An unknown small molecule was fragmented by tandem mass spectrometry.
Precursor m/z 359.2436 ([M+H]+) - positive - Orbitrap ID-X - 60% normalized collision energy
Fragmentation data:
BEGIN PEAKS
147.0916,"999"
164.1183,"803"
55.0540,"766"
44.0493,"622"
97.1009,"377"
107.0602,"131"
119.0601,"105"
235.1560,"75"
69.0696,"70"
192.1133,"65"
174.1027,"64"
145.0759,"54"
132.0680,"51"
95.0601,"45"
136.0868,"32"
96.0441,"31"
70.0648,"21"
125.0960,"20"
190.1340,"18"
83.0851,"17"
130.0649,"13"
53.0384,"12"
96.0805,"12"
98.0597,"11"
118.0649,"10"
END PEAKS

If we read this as [M+H]+, the neutral should be 359.2436 - 1.0073 = 358.2363 Da.
Formula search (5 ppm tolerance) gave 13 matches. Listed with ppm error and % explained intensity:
C15H31ClN8 +0.8 ppm, 69%
C20H30N4O2 -1.5 ppm, 100%
C13H27FN10O +2.8 ppm, 95%
C13H30N10S -3.5 ppm, 92%
C17H31FN4O3 -4.7 ppm, 69%
Top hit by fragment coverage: C20H30N4O2 [-1.5 ppm, RDBE 8]
Fragment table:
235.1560 C12H19N4O+, loss of C8H12O
164.1183 C9H14N3+, loss of C11H17NO2
147.0916 C9H11N2+, loss of C11H20N2O2
119.0601 C7H7N2+, loss of C13H24N2O2
107.0602 C6H7N2+, loss of C14H24N2O2
97.1009 C7H13+, loss of C13H18N4O2
69.0696 C5H9+, loss of C15H22N4O2
55.0540 C4H7+, loss of C16H24N4O2
44.0493 C2H6N+, loss of C18H25N3O2
Portions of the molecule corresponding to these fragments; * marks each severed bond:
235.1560 *NC(C)C(=O)NC1CCN(c2ccccn2)C1
164.1183 *NC1CCN(c2ccccn2)C1
147.0916 *C1CCN(c2ccccn2)C1
97.1009 *CC1CCCCC1
Our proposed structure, CC(NC(=O)CC1CCCCC1)C(=O)NC1CCN(c2ccccn2)C1, matches the formula C20H30N4O2.
